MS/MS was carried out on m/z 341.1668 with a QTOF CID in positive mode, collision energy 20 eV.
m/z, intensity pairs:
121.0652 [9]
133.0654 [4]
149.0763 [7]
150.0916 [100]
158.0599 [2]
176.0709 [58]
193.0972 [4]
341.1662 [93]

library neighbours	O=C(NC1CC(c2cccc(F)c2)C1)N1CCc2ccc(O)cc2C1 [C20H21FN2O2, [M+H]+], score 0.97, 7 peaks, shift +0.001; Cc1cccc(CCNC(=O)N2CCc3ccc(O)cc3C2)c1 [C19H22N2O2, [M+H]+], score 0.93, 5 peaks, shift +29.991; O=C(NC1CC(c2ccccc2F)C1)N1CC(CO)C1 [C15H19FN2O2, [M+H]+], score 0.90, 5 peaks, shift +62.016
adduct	[M+H]+
candidate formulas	C20H21FN2O2 (+2.4 ppm), C17H25ClF4 (+4.2 ppm), C15H22ClFN6 (+4.9 ppm), C17H25FN2O2S (-7.5 ppm); 46 CHNOPSFCl formulas within 10 ppm
formula	C20H21FN2O2
precursor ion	C20H22FN2O2+
groups	phenol, urea, benzene ring, aryl fluoride
smiles	O=C(NC1CC(c2ccccc2F)C1)N1CCc2ccc(O)cc2C1
